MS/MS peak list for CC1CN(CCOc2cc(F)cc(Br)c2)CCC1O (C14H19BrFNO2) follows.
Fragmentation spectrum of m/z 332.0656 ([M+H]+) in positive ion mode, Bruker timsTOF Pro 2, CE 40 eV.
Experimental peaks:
# peak_mz	norm. int. %	annotation
68.0493	6	C4H6N+
82.0659	80	C5H8N+
96.0810	41	C6H10N+
97.0894	93	C6H11N+
98.0968	11	C6H12N+
110.0971	80	C7H12N+
124.1129	25	C8H14N+
125.1200	18	C8H15N+
138.0484	44	C8H7FO+
142.1236	28	C8H16NO+
245.9924	23	C9H10BrFNO+
272.0088	7	C11H12BrFNO+
286.0250	25	C12H14BrFNO+
314.0555	100	C14H18BrFNO+
332.0659	26	C14H20BrFNO2+
